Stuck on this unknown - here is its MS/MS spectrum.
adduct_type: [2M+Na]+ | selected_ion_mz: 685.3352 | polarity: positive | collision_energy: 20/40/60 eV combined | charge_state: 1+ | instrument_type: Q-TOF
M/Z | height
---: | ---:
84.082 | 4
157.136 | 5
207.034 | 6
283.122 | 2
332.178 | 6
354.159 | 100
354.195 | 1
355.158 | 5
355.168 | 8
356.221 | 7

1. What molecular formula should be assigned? C18H25N3OS
2. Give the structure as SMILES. CCNC(=O)N1CCC(NCCc2csc3ccccc23)CC1
